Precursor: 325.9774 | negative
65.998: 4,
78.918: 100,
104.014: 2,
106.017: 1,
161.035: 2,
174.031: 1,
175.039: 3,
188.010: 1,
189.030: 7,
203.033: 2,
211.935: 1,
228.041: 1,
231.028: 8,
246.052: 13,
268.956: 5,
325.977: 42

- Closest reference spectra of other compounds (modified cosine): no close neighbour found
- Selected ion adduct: [M-H]-
- What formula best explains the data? C11H10BrN3O4
- Predicted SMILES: Cn1c(NC(=O)c2ccc(Br)o2)cc(=O)n(C)c1=O
- Instrument: Orbitrap ID-X, MSn scans merged into one pseudo-MS2
- Which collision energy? NCE 20/30/40/60 merged
